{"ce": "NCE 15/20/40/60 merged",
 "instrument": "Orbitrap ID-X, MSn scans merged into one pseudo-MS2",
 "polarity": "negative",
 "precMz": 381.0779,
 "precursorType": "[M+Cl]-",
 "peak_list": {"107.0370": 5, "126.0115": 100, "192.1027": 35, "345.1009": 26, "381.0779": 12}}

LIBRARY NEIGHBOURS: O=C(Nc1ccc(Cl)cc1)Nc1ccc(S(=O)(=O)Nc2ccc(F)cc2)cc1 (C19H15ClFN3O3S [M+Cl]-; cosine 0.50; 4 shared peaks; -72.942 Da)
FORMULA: C18H19ClN2O3
FRAGMENTS: 345.1009 C18H18ClN2O3-, 192.1027 C11H14NO2-, 126.0115 C6H5ClN-
NEUTRAL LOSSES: ClH (hydrogen chloride) to 345.1009
RDBE: 10
NAME: N-(4-chlorophenyl)-N'-[3-(tetrahydro-2-furanylmethoxy)phenyl]urea
SMILES: c1(Cl)ccc(NC(=O)Nc2cccc(OCC3CCCO3)c2)cc1
